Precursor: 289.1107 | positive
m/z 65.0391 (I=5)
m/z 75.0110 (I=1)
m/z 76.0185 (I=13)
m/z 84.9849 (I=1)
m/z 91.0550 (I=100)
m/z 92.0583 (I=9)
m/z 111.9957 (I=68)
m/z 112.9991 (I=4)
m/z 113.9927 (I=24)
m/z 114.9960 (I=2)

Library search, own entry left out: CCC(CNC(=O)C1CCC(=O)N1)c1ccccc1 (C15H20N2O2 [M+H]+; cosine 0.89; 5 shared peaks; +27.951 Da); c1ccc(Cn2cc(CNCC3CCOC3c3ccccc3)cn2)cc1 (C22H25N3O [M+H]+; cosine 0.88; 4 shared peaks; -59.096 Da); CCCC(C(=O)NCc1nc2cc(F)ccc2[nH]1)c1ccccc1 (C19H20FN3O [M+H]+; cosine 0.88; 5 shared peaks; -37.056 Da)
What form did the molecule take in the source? [M+H]+
Formulas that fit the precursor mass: C16H17ClN2O (+1.7 ppm), C7H21N4O4PS (+4.5 ppm), C9H19F2N2O4P (-5.6 ppm), C9H13F5N4O (+8.6 ppm), C17H20S2 (+9.7 ppm); 40 CHNOPSFCl formulas within 10 ppm
Formula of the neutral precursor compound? C16H17ClN2O
Major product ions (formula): 111.9957 C5H3ClN+, 91.0550 C7H7+, 76.0185 C5H2N+
Which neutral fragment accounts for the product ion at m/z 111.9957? C11H15NO
Assigned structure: CC(CCc1ccccc1)NC(=O)c1cc(Cl)ccn1
MS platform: Bruker timsTOF Pro 2
Energy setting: 60 eV
CCS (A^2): 161.2
